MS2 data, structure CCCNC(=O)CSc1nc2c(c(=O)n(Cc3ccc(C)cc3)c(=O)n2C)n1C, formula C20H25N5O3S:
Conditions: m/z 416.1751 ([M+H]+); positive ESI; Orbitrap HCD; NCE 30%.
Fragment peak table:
357.1014:100[C17H17N4O3S+] 315.0912:75[C15H15N4O2S+] 105.0695:71[C8H9+] 324.1124:43[C13H18N5O3S+] 312.1125:31[C12H18N5O3S+] 416.1746:21[C20H26N5O3S+] 253.0387:14[C9H9N4O3S+] 79.0209:8 329.1065:8[C16H17N4O2S+] 211.0284:6[C7H7N4O2S+] 316.0994:3
